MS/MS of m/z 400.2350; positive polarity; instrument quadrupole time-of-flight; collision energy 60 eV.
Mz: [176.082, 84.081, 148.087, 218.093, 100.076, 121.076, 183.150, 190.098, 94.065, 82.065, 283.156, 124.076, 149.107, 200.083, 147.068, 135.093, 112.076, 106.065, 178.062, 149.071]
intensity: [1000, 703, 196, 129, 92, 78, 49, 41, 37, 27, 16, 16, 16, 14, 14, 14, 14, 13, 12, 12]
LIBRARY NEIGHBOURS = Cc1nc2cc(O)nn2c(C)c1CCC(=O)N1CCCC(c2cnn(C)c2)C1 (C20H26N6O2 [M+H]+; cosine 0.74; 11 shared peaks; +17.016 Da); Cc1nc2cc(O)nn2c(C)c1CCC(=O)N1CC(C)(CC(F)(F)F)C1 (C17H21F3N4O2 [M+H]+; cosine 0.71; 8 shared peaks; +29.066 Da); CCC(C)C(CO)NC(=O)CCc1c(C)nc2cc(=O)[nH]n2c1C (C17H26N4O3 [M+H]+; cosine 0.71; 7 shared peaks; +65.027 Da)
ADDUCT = [M+H]+
NEUTRAL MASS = 399.2270
FORMULA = C21H29N5O3
FRAGMENTS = 218.093 C11H12N3O2+; 176.082 C9H10N3O+; 148.087 C8H10N3+; 100.076 C5H10NO+; 84.081 C5H10N+
SMILES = Cc1nc2cc(O)nn2c(C)c1CCC(=O)N1CCCC(N2CCCCC2=O)C1
